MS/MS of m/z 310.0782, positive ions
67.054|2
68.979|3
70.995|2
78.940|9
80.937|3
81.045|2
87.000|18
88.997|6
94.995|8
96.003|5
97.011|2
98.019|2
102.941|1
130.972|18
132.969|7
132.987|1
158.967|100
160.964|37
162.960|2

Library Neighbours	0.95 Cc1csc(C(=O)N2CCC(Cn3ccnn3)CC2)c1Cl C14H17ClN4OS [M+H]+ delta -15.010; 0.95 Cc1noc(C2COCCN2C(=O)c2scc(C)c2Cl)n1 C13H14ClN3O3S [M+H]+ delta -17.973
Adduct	[M+H]+
Formula	C14H16ClN3OS
Fragments	158.967 C6H4ClOS+, 130.972 C5H4ClS+, 96.003 C5H4S+, 94.995 C5H3S+
Groups	amide, thiophene, pyrazole, aryl chloride
Smiles	Cc1csc(C(=O)NC2CC(Cn3cccn3)C2)c1Cl
Name	3-chloro-4-methyl-N-[(1s,3s)-3-[(1H-pyrazol-1-yl)methyl]cyclobutyl]thiophene-2-carboxamide
Instrument	Bruker timsTOF Pro 2
Collision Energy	60 eV
Ccs	168.2
